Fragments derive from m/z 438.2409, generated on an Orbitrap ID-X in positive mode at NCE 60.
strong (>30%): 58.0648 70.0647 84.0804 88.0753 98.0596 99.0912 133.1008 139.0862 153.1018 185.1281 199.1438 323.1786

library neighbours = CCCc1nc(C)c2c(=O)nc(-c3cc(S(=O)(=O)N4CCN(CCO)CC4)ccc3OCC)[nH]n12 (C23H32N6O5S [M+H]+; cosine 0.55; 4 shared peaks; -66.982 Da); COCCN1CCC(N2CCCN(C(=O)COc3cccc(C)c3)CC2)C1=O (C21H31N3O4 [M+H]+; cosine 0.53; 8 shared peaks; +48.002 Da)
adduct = [M+H]+
candidate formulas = C15H29F6N7O (-0.4 ppm), C23H36FN3S2 (+0.4 ppm), C20H37FNO6P (-1.4 ppm), C22H35N3O4S (-2.8 ppm), C16H33FN7O4P (+4.7 ppm); 48 CHNOPSFCl formulas within 5 ppm
formula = C22H35N3O4S
diagnostic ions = 70.0647 = pyrrolinium (proline/pyrrolidine immonium)
smiles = COCCN1CCC(N2CCCN(S(=O)(=O)c3c(C)c(C)cc(C)c3C)CC2)C1=O
name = 1-(2-METHOXYETHYL)-3-[4-(2,3,5,6-TETRAMETHYLBENZENESULFONYL)-1,4-DIAZEPAN-1-YL]PYRROLIDIN-2-ONE
